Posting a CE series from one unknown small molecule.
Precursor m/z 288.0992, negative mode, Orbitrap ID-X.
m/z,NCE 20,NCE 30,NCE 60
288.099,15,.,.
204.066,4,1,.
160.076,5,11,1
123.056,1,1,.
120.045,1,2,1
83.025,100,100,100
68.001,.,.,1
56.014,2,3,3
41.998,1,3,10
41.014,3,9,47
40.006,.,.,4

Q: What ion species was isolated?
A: [M-H]-
Q: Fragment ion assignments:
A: 160.076 C10H10NO-, 83.025 C3H3N2O-, 41.014 CHN2-
Q: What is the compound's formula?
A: C14H15N3O4
Q: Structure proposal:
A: CCC(NC(=O)c1cccc(C(=O)O)c1)c1noc(C)n1
Q: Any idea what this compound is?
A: 3-{[1-(5-methyl-1,2,4-oxadiazol-3-yl)propyl]carbamoyl}benzoic acid
